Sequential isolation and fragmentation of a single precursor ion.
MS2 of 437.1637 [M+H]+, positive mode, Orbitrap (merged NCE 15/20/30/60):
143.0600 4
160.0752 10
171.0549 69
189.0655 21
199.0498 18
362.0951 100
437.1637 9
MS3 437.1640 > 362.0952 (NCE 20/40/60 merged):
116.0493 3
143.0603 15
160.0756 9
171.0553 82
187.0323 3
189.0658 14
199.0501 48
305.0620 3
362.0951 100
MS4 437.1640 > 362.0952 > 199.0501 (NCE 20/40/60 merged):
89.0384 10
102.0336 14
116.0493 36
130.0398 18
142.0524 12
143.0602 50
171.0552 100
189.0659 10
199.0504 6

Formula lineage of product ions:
C23H25N4O3S+ -(C3H9NO)-> C20H16N3O2S+
- Which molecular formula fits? C23H24N4O3S
- Structure, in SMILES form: COCCNC(=O)CSc1nc2c([nH]c3ccccc32)c(=O)n1-c1cccc(C)c1C
